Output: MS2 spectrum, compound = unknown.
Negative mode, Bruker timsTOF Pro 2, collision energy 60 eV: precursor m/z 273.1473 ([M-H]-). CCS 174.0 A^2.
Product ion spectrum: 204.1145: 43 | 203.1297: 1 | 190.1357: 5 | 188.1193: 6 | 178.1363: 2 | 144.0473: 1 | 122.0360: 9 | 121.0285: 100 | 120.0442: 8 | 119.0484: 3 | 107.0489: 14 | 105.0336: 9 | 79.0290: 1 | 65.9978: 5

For [M-H]- the neutral molecule weighs 273.1473 + 1.0073 = 274.1546.
Exam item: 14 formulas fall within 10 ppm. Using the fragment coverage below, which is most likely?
C15H21F3O +0.5 ppm, 92%
C13H18N6O +1.3 ppm, 100%
C10H19FN6O2 -2.8 ppm, 100%
C8H18F4N6 +6.1 ppm, 92%
C17H22O3 -8.5 ppm, 92%
Tie-break: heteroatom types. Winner C13H18N6O (+1.3 ppm, RDBE 8); runner-up C10H19FN6O2 needs more element kinds.
Candidate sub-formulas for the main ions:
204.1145 C11H14N3O-, loss of C2H3N3
190.1357 C11H16N3-, loss of C2HN3O
188.1193 C11H14N3-, loss of C2H3N3O
122.0360 C5H4N3O-, loss of C8H13N3
The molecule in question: N-[3-(cyclohexylmethyl)-1H-pyrazol-5-yl]-1H-1,2,3-triazole-4-carboxamide (C13H18N6O), SMILES O=C(Nc1cc(CC2CCCCC2)n[nH]1)c1c[nH]nn1.
